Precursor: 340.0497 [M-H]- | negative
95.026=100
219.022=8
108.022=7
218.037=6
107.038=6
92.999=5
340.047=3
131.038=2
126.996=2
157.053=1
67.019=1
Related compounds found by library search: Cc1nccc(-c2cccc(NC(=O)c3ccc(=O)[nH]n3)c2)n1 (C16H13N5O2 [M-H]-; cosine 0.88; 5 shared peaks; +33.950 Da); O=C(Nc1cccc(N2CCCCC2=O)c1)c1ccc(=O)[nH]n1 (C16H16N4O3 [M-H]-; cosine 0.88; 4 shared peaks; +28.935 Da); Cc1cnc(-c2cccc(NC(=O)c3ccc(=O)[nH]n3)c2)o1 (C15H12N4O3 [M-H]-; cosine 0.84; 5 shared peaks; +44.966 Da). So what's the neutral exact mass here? 341.0567. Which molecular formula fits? C17H12ClN3O3. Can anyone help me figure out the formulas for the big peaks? 218.037 C12H9ClNO-, 95.026 C4H3N2O-. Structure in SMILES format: O=C(Nc1ccc(Oc2cccc(Cl)c2)cc1)c1ccc(=O)[nH]n1. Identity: N-[4-(3-chlorophenoxy)phenyl]-6-oxo-1,6-dihydropyridazine-3-carboxamide. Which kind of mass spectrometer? Bruker timsTOF Pro 2. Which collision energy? 40 eV. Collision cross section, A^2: 190.1.
